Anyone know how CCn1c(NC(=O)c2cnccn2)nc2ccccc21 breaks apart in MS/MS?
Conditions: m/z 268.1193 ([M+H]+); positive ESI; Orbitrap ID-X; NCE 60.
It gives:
strong (>30%): 160.051 188.082
medium (5-30%): 81.045 97.040 132.056 170.072
weak (<5%): 52.018 79.029 135.055
